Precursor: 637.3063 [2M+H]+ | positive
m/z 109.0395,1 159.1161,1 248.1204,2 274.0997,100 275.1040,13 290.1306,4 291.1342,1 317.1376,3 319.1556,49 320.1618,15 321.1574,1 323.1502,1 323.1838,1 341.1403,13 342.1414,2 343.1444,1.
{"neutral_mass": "318.1492", "formula": "C16H19FN4O2", "groups": "amide; benzene ring; pyrazole", "smiles": "CCNC(=O)c1ccc(C)c(NC(=O)c2cnn(CCF)c2)c1", "instrument": "Bruker timsTOF Pro 2", "collision_energy": "40 eV", "ccs": "243.8"}
